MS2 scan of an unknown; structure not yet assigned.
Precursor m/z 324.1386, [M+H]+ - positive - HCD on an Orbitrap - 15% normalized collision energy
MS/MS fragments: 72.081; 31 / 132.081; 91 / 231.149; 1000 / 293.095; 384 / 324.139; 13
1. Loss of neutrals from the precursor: CH5N (methylamine) to 293.095
2. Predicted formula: C15H21N3O3S
3. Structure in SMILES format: CNS(=O)(=O)N1Cc2ccccc2CC1C(=O)N1CCCC1
